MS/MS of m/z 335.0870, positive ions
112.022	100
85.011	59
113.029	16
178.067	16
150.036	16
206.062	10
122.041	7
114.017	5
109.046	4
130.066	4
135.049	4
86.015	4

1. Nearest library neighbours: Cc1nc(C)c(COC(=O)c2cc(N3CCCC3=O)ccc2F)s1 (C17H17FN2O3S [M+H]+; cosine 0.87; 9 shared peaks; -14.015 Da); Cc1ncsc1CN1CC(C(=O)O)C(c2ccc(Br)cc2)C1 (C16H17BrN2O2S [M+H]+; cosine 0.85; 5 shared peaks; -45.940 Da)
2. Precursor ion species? [M+H]+
3. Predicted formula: C16H15FN2O3S
4. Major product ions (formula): 206.062 C11H9FNO2+, 178.067 C10H9FNO+, 150.036 C8H5FNO+, 130.066 C9H8N+, 122.041 C7H5FN+, 109.046 C7H6F+
5. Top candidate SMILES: Cc1ncsc1COC(=O)c1cc(N2CCCC2=O)ccc1F
6. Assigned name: (4-methyl-1,3-thiazol-5-yl)methyl 2-fluoro-5-(2-oxopyrrolidin-1-yl)benzoate
7. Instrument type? Bruker timsTOF Pro 2
8. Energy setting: 60 eV
9. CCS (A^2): 175.0
